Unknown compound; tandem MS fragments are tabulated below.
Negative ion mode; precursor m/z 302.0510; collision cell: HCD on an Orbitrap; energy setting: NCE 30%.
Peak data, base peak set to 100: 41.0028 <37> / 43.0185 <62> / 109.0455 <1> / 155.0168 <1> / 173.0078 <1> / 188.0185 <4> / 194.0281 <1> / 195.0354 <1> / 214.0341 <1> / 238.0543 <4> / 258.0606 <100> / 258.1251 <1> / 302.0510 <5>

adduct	[M-H]-
formula	C12H14FNO5S
smiles	Cc1cccc(S(=O)(=O)N2CCOC(C(=O)O)C2)c1F
